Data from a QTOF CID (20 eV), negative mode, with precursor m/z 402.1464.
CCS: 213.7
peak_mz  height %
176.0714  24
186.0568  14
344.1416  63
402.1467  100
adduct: [M-H]-
neutral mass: 403.1532
formula: C23H21N3O4
fragments: 344.1416 C21H18N3O2-; 186.0568 C11H8NO2-; 176.0714 C10H10NO2-
rdbe: 15
name: 2-[4-(2-oxopyrrolidin-1-yl)phenoxy]-N-[4-(pyridin-4-yloxy)phenyl]acetamide
smiles: c1cc(N2CCCC2=O)ccc1OCC(=O)Nc1ccc(Oc2ccncc2)cc1
